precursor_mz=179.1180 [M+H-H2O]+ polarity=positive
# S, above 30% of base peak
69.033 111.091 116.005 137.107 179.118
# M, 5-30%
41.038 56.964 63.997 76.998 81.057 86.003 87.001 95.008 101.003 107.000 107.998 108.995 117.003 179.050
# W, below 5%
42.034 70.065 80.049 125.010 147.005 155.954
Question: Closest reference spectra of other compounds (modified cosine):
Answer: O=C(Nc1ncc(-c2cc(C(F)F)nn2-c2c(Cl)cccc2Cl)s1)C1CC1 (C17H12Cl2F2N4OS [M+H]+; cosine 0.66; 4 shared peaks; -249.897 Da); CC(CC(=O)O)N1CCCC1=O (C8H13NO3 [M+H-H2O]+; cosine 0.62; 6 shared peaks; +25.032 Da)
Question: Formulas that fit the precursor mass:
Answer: C10H16N2O2 (+0.6 ppm), C5H17ClN6 (+4.9 ppm)
Question: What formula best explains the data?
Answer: C10H16N2O2
Question: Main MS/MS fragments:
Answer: 137.107 C8H13N2+; 111.091 C6H11N2+; 80.049 C5H6N+; 69.033 C4H5O+; 41.038 C3H5+
Question: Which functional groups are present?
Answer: carboxylic acid, pyrazole
Question: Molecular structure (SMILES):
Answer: Cc1nn(C(C)CC(=O)O)c(C)c1C
Question: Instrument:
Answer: Orbitrap ID-X
Question: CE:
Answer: NCE 20/30/60 merged
